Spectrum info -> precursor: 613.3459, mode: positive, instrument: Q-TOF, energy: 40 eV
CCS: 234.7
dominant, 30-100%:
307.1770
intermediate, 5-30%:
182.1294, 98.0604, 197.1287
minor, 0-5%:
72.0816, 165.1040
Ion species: [2M+H]+
From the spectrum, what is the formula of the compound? C15H22N4O3
Fragment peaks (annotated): 307.1770 C15H23N4O3+; 197.1287 C10H17N2O2+; 182.1294 C9H16N3O+; 98.0604 C5H8NO+
Groups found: amide; lactam
Resolved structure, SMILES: CC(C)C(NC(=O)C1CCCC(=O)N1)c1nc(C2CC2)no1
Which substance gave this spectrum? (2R)-N-[1-(3-cyclopropyl-1,2,4-oxadiazol-5-yl)-2-methylpropyl]-6-oxopiperidine-2-carboxamide
